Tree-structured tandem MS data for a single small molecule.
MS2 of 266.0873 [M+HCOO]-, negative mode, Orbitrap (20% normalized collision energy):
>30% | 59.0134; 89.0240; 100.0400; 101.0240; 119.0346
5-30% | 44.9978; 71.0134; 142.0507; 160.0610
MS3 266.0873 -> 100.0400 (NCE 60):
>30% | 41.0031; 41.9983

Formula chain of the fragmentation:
C9H16NO8- -(C5H10O6)-> C4H6NO2-
{"formula": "C8H15NO6", "np_class": "Carbohydrates > Aminosugars and aminoglycosides", "smiles": "CC(=O)NC1C(O)OC(CO)C(O)C1O"}
